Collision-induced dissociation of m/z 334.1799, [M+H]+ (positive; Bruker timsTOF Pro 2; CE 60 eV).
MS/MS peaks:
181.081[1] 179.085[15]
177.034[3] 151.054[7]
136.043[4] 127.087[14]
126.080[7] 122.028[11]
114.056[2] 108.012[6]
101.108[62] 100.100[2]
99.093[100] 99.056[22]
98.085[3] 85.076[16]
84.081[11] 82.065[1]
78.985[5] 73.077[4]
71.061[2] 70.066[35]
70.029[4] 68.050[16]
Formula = C14H27N3O4S
Smiles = CC(C)OC1CC(NC(=O)N2CCCN(S(C)(=O)=O)CC2)C1
